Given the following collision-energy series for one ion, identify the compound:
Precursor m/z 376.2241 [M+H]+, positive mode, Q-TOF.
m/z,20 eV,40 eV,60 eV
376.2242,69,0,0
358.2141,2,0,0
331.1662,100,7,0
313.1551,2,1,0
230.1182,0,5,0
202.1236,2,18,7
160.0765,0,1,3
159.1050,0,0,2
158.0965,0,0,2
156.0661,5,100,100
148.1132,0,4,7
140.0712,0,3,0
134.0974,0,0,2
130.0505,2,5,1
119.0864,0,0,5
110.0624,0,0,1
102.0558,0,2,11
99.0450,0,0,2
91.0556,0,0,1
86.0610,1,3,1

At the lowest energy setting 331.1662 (C18H23N2O4+) is the base peak; at the highest, 156.0661 (C7H10NO3+) is.
1. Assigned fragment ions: 331.1662 C18H23N2O4+; 202.1236 C13H16NO+; 156.0661 C7H10NO3+; 102.0558 C4H8NO2+
2. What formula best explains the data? C20H29N3O4
3. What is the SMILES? Cc1cc(C)c(N2CC(C(=O)N(CCN(C)C)CC(=O)O)CC2=O)c(C)c1
